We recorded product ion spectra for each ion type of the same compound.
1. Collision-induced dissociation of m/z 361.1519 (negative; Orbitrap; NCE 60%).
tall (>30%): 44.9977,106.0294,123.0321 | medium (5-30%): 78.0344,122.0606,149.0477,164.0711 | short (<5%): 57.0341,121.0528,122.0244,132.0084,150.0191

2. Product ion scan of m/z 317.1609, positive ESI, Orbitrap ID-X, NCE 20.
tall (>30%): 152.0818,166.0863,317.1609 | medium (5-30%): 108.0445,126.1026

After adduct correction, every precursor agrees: 316.1537 from 361.1519 as [M+HCOO]-, 316.1536 from 317.1609 as [M+H]+.
FORMULA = C16H20N4O3
FRAGMENTS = from the [M+H]+ precursor, 166.0863 C9H12NO2+, 152.0818 C7H10N3O+, 126.1026 C6H12N3+, 108.0445 C6H6NO+
SMILES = n1c(CC)c(NC(=O)Nc2ccc3c(c2)OC(C)(C)O3)cn1C
NAME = 1-(2,2-dimethyl-1,3-dioxaindan-5-yl)-3-(3-ethyl-1-methyl-1H-pyrazol-4-yl)urea
